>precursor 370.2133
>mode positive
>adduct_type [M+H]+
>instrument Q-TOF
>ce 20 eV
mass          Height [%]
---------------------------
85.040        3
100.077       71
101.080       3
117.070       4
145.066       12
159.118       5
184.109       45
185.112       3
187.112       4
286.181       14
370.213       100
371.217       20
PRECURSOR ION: C21H28N3O3+
FORMULA: C21H27N3O3
SMILES: c1(C=CCC(=O)N2CC(OC)CC2c2nnc(C)o2)ccc(C(C)C)cc1
NAME: 1-[(2R,4R)-4-methoxy-2-(5-methyl-1,3,4-oxadiazol-2-yl)pyrrolidin-1-yl]-4-[4-(propan-2-yl)phenyl]but-3-en-1-one
